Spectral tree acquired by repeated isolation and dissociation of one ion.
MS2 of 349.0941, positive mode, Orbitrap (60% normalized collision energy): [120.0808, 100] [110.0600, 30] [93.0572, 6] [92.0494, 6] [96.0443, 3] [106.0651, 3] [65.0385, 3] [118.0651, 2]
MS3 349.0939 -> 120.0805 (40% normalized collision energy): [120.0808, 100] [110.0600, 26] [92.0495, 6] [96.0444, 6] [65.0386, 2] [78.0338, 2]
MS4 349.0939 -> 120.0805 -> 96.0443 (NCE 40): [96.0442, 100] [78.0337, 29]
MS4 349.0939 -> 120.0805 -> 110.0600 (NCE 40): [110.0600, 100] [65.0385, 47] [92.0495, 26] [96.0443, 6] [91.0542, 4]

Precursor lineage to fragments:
C13H16F3N4O2S+ -(C5H6F3N3O2S)-> C8H10N+
1. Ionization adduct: [M+H]+
2. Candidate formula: C13H15F3N4O2S
3. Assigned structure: n1ccccc1CCCNS(=O)(=O)c1cc(C(F)(F)F)nn1C
